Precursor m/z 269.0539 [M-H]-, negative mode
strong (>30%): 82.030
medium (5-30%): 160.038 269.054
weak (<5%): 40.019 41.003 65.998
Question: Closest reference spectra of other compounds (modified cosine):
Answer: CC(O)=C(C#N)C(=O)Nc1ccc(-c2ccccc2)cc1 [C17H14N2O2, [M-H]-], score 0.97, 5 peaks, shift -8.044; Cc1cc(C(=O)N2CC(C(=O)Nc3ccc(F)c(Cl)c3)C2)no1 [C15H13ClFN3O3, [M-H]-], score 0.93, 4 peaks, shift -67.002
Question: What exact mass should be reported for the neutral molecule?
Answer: 270.0616
Question: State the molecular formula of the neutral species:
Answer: C12H9F3N2O2
Question: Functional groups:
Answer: amide; benzene ring; trifluoromethyl
Question: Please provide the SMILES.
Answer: Cc1oncc1C(=O)Nc1ccc(C(F)(F)F)cc1
Question: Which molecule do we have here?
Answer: leflunomide
Question: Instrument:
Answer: Orbitrap ID-X
Question: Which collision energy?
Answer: 30% (normalized)
